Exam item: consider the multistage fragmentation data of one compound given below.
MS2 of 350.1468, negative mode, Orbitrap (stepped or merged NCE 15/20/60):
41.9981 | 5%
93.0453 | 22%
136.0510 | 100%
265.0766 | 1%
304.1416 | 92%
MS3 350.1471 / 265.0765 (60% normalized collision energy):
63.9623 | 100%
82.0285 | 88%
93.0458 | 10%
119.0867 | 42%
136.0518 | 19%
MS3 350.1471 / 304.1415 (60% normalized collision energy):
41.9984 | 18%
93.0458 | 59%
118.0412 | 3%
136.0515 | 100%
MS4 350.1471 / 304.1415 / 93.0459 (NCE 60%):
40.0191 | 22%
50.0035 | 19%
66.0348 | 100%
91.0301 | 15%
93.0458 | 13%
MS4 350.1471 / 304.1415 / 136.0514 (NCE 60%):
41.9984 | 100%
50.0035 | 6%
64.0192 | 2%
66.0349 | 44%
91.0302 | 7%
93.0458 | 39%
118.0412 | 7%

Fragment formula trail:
C15H20N5O5-, minus CH2O2 gives C14H18N5O3-, minus C9H13N3O3 gives C5H5N2-
C15H20N5O5-, minus CH2O2 gives C14H18N5O3-, minus C8H12N2O2 gives C6H6N3O-
Adduct: [M+HCOO]-
Formula: C14H19N5O3
Smiles: CCC(=O)N1CCC(NC(=O)Nc2ccc(C(N)=O)nc2)C1
